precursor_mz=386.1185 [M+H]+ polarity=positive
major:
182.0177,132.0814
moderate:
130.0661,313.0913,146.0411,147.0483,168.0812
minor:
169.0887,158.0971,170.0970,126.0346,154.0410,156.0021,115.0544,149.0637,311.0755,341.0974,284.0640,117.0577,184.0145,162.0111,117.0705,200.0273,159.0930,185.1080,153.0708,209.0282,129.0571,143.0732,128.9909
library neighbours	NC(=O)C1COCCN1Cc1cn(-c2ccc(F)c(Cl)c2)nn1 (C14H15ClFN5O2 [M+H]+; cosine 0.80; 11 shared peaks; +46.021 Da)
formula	C19H17ClFN5O
smiles	NC(=O)C1Cc2ccccc2CN1Cc1cn(-c2ccc(F)c(Cl)c2)nn1
instrument	Bruker timsTOF Pro 2
collision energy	40 eV
ccs	193.3
